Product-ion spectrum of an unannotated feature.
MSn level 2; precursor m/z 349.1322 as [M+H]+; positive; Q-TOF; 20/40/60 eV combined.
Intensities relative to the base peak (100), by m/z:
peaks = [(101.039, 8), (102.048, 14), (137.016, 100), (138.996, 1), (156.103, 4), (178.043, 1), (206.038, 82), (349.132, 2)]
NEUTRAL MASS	348.1241
FORMULA	C18H21ClN2O3
SMILES	Cc1nc(CN(C2CCC2)C(C)C(=O)O)oc1-c1ccc(Cl)cc1
